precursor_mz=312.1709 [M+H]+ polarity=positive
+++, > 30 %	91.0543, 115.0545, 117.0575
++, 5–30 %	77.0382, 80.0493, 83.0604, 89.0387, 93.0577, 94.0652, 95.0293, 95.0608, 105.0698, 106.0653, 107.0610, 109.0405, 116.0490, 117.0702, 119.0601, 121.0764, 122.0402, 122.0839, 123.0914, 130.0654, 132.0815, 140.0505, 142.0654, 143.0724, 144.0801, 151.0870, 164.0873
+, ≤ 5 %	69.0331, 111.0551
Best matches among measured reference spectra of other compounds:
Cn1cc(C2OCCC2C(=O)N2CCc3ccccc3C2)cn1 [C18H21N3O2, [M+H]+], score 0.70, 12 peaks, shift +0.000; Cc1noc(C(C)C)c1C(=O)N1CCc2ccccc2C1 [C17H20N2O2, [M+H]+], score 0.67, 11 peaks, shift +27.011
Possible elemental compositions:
C9H23FN7O2P (+0.4 ppm), C18H21N3O2 (+0.8 ppm), C11H21N9S (-1.4 ppm), C14H27ClFNO3 (-8.8 ppm); 25 CHNOPSFCl formulas within 10 ppm
Candidate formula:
C18H21N3O2
Hydrogen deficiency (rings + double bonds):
10
Structure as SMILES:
Cn1nccc1C1OCCC1C(=O)NCC1Cc2ccccc21
Which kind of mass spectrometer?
Bruker timsTOF Pro 2
Energy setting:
60 eV
Collision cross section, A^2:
174.6
